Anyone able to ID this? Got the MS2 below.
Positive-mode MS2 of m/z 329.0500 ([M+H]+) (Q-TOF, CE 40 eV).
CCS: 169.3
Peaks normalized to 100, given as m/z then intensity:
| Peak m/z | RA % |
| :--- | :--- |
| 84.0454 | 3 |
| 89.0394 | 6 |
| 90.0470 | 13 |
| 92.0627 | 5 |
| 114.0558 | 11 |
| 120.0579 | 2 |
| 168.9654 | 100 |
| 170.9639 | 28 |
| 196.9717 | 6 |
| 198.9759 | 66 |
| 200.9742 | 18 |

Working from [M+H]+: M = 329.0500 - 1.0073 = 328.0427 Da.
Elemental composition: C13H17BrN2O3, +1.4 ppm, RDBE 6.
How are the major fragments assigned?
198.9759 C8H8BrO+, loss of C5H10N2O2
196.9717 C7H6BrN2+, loss of C6H12O3
168.9654 C7H6Br+, loss of C6H12N2O3
114.0558 C5H8NO2+, loss of C8H10BrNO
92.0627 C7H8+, loss of C6H10BrN2O3
90.0470 C7H6+, loss of C6H12BrN2O3
89.0394 C7H5+, loss of C6H13BrN2O3
Here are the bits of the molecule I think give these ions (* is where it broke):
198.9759 *Cc1ccc(Br)cc1OC
168.9654 *Cc1ccc(Br)cc1*
114.0558 *C(=O)N1CC(CO)C1
Match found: C13H17BrN2O3 / O(C)c1cc(Br)ccc1CNC(=O)N1CC(CO)C1
